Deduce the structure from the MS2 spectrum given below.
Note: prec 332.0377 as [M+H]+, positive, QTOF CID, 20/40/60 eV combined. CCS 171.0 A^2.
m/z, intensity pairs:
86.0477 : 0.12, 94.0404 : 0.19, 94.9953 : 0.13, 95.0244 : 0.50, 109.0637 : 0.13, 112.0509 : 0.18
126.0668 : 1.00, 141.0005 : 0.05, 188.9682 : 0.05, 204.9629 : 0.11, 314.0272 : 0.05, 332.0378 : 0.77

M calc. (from [M+H]+): 332.0377 - 1.0073 = 331.0304 Da
90 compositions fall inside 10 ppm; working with C11H13N3O5S2 (+2.3 ppm; RDBE 7).
Fragments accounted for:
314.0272 C11H12N3O4S2+, loss of water (H2O)
204.9629 C6H5O4S2+, loss of C5H9N3O
188.9682 C6H5O3S2+, loss of C5H9N3O2
141.0005 C6H5O2S+, loss of C5H9N3O3S
126.0668 C5H8N3O+, loss of C6H6O4S2
112.0509 C4H6N3O+, loss of C7H8O4S2
95.0244 C4H3N2O+, loss of C7H11NO4S2
94.9953 C5H3S+, loss of C6H11N3O5S
94.0404 C4H4N3+, loss of C7H10O5S2
Proposed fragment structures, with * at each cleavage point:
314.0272 *C(=O)c1sc(S(=O)(=O)Nc2cn(C)nc2OC)cc1C
204.9629 *S(=O)(=O)c1cc(C)c(C(=O)O)s1
188.9682 *C(=O)c1sc(S(*)(=O)=O)cc1C
141.0005 *c1cc(C)c(C(=O)O)s1
Annotation: COc1nn(C)cc1NS(=O)(=O)c1cc(C)c(C(=O)O)s1, C11H13N3O5S2
